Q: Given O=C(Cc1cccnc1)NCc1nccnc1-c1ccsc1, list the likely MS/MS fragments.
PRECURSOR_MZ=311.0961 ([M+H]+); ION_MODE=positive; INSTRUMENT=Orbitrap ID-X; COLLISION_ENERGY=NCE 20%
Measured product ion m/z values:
large (>30%):
120.044 [C7H6NO+]; 192.059 [C9H10N3S+]; 311.096 [C16H15N4OS+]
medium (5-30%):
175.033 [C9H7N2S+]
